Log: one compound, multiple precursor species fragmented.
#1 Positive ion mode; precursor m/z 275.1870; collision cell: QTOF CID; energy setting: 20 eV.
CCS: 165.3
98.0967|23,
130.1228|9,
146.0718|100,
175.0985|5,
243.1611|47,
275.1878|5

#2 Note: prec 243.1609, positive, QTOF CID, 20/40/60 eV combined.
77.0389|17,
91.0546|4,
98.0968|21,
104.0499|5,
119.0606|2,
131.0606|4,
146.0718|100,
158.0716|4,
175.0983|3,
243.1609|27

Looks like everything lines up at 274.1797 from 275.1870 as [M+H]+, 274.1798 from 243.1609 as [M+H-CH3OH]+ neutral.
{"formula": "C15H22N4O", "fragments": "from the [M+H]+ precursor, 243.1611 C14H19N4+, 175.0985 C9H11N4+, 146.0718 C8H8N3+, 130.1228 C7H16NO+, 98.0967 C6H12N+", "smiles": "CCC(C)(CNCc1nncn1-c1ccccc1)OC"}
